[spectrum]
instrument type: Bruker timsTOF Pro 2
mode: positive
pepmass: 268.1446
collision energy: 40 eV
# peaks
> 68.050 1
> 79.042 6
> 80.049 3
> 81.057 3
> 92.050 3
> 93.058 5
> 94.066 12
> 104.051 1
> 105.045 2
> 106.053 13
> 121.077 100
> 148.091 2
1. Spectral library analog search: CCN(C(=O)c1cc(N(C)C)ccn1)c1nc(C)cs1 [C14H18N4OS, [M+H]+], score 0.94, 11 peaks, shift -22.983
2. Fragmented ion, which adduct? [M+H-H2O]+
3. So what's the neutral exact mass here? 285.1477
4. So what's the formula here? C16H19N3O2
5. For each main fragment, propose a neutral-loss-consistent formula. 121.077 C7H9N2+, 106.053 C6H6N2+, 94.066 C6H8N+, 93.058 C6H7N+, 81.057 C5H7N+, 79.042 C5H5N+
6. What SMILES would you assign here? Cc1ccc(CNC2CCCN(c3cccnc3)C2=O)o1
